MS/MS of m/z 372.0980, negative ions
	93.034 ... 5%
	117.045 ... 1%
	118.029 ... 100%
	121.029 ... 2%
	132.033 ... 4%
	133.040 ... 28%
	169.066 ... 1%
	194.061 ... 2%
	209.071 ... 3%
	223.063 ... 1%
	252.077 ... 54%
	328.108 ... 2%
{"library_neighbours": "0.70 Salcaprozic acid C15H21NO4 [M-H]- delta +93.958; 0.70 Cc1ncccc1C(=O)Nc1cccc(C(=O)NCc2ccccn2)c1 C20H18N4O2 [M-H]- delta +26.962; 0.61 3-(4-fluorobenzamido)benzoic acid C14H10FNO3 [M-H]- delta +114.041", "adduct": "[M-H]-", "formula": "C21H15N3O4", "fragments": "252.077 C14H10N3O2-, 93.034 C6H5O-", "class": "Azoles / Triazoles", "smiles": "O=C(O)c1ccc(-n2nc(-c3ccccc3O)nc2-c2ccccc2O)cc1", "name": "Deferasirox", "instrument": "Orbitrap ID-X", "collision_energy": "NCE 60"}
